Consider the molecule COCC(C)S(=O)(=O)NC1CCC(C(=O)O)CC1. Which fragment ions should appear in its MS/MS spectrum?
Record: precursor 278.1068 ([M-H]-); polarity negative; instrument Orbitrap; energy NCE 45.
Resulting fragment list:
(63.962 38%) [O2S-]
(64.970 15%) [HO2S-]
(79.981 22%) [H2NO2S-]
(82.029 6%)
(109.029 11%) [C6H5O2-]
(116.071 5%) [C5H10NO2-]
(124.076 5%) [C7H10NO-]
(142.087 100%) [C7H12NO2-]
(152.038 27%) [C4H10NO3S-]
(162.059 12%) [C6H12NO2S-]
(202.090 5%) [C9H16NO2S-]
(246.080 9%) [C10H16NO4S-]
